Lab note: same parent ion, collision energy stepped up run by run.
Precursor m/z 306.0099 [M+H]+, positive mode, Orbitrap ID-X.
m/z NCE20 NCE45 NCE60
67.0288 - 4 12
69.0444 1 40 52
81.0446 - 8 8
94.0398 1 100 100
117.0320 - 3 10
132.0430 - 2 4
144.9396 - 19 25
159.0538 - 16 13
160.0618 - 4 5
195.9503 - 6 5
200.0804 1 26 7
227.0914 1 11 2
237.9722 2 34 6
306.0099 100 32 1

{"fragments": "237.9722 C7H5BrN5+; 227.0914 C10H9N7+; 159.0538 C7H5N5+; 69.0444 C3H5N2+; 67.0288 C3H3N2+", "formula": "C10H8BrN7", "class": "Diazines / Pyrimidines and pyrimidine derivatives", "name": "Taminadenant", "smiles": "Nc1nc(-n2cccn2)nc(-n2cccn2)c1Br"}
